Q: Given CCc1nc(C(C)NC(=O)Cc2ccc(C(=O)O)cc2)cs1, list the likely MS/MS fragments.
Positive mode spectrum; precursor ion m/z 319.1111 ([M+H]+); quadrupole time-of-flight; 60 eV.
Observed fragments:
Product m/z = 80.0502 85.0115 107.0498 112.0223 124.0222 125.0301 135.0450 140.0538
Rel. Int. = 5 66 11 3 8 91 6 100
Collision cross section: 177.0
